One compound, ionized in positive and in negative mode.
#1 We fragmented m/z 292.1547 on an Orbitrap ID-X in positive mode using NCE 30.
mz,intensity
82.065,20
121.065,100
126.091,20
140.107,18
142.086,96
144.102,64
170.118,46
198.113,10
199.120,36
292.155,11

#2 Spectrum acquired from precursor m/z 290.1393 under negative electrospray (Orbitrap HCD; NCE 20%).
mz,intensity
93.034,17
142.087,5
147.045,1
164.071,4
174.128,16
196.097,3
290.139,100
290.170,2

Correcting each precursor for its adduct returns 291.1474 from 292.1547 as [M+H]+, 291.1466 from 290.1393 as [M-H]-.
Q: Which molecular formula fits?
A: C16H21NO4
Q: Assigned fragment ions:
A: from the [M+H]+ precursor, 199.120 C10H17NO3+, 170.118 C9H16NO2+, 144.102 C7H14NO2+, 142.086 C7H12NO2+, 121.065 C8H9O+
Q: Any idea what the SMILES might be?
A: CC(Oc1ccccc1)C(=O)N1CCC(CC(=O)O)CC1
